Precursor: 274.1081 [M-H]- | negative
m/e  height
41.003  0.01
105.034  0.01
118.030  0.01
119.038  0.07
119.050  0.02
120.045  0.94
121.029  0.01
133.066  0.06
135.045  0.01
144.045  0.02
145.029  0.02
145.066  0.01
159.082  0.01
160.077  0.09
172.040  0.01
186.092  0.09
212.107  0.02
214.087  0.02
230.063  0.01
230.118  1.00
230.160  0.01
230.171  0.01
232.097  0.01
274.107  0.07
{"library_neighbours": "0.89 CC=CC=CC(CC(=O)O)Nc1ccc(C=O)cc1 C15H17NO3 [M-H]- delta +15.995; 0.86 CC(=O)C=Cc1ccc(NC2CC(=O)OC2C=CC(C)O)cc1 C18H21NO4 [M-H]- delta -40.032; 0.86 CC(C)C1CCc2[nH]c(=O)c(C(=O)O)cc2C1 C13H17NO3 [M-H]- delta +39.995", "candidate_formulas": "C15H17NO4 (-1.4 ppm), C10H17F4NO3 (+3.3 ppm), C8H14FN7O3 (+4.2 ppm); 10 CHNOPSFCl formulas within 5 ppm", "formula": "C15H17NO4", "fragments": "230.118 C14H16NO2-; 160.077 C10H10NO-; 120.045 C7H6NO-", "rdbe": "8", "class": "Benzene and substituted derivatives / Benzoyl derivatives", "smiles": "CC(O)C=CC1OC(=O)CC1Nc1ccc(C=O)cc1", "name": "Obscurolide A2", "instrument": "Orbitrap ID-X", "collision_energy": "NCE 20/30/60 merged"}
